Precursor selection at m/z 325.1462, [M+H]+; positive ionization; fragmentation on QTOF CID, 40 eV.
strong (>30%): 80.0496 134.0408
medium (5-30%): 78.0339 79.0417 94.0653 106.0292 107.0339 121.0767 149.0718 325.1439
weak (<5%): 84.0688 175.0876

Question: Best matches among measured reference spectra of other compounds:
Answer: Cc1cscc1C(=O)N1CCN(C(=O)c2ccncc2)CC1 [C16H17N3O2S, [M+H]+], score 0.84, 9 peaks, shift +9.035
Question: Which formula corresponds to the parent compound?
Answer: C18H17FN4O
Question: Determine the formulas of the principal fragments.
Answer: 134.0408 C8H5FN+, 106.0292 C6H4NO+, 80.0496 C5H6N+
Question: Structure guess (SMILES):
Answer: N#Cc1cc(CN2CCN(C(=O)c3ccncc3)CC2)ccc1F
